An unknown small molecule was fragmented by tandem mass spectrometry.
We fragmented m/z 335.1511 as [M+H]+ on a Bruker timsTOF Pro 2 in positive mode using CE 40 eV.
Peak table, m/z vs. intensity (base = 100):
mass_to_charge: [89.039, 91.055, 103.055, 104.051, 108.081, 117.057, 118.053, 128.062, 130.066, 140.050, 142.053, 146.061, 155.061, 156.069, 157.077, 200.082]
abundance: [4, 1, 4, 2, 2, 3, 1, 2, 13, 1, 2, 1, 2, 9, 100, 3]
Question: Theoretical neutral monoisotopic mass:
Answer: 334.1430
Question: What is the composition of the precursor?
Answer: C19H19N4O2+
Question: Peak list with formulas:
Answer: 157.077 C10H9N2+; 156.069 C10H8N2+; 89.039 C7H5+
Question: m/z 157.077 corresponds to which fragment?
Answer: C10H9N2+
Question: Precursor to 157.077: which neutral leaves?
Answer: C9H10N2O2
Question: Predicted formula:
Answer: C19H18N4O2
Question: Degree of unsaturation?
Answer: 13
Question: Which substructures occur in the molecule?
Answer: amide, benzene ring, pyrazole
Question: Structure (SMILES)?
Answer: Cc1cccc(NC(=O)C(=O)NCc2cccc(-n3cccn3)c2)c1
